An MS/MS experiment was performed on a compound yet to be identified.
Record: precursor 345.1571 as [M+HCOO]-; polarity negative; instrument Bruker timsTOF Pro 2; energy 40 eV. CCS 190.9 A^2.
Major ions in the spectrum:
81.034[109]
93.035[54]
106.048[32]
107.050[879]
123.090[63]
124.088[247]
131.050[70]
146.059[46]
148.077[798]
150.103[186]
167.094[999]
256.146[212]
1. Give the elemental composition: C16H20N4O2
2. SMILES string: CCCn1cc(NC(=O)NC2COc3ccccc3C2)cn1
